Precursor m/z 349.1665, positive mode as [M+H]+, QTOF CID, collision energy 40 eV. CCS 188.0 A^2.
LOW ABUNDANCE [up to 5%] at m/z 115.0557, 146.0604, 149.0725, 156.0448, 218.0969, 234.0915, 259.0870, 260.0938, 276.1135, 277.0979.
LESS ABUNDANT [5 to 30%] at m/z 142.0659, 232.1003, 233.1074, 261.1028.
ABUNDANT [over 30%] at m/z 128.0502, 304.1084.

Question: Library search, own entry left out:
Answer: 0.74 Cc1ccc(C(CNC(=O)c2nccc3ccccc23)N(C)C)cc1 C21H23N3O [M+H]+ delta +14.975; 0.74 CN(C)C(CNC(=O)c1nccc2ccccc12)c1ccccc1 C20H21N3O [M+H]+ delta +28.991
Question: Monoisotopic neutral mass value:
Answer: 348.1586
Question: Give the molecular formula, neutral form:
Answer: C20H20N4O2
Question: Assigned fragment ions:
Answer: 304.1084 C18H14N3O2+, 277.0979 C17H13N2O2+, 261.1028 C17H13N2O+, 233.1074 C16H13N2+, 232.1003 C16H12N2+, 142.0659 C10H8N+, 128.0502 C9H6N+, 115.0557 C9H7+
Question: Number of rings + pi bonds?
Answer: 13
Question: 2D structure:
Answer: CN(C)Cc1ccc(C(N)=O)cc1NC(=O)c1nccc2ccccc12
